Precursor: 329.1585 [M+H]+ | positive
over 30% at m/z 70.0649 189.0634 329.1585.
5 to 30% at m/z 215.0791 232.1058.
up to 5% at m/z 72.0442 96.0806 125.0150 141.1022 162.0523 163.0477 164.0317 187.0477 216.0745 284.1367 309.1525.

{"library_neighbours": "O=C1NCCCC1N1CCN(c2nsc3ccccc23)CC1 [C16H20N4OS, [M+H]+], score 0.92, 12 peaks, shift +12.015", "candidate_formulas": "C15H19F3N4O (+0.4 ppm), C13H16N10O (+1.1 ppm), C17H25FO3S (+1.2 ppm), C14H30Cl2N2S (+1.7 ppm), C17H23ClF2N2 (-1.7 ppm); 24 CHNOPSFCl formulas within 5 ppm", "formula": "C15H19F3N4O", "fragments": "232.1058 C10H13F3N3+; 215.0791 C10H10F3N2+; 189.0634 C8H8F3N2+; 141.1022 C7H13N2O+; 72.0442 C3H6NO+; 70.0649 C4H8N+", "smiles": "N1(c2ccc(C(F)(F)F)cn2)CCN(C2CCCNC2=O)CC1", "instrument": "Orbitrap ID-X", "collision_energy": "merged NCE 20/45/60"}
